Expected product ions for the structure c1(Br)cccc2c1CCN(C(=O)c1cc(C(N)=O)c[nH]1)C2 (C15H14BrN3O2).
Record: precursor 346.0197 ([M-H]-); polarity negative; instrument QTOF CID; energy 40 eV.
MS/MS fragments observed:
78.919[100] [Br-] 346.019[25] [C15H13BrN3O2-] 109.042[21] [C5H5N2O-] 66.034[14] [C4H4N-] 108.034[11] [C5H4N2O-] 130.066[5] [C9H8N-]
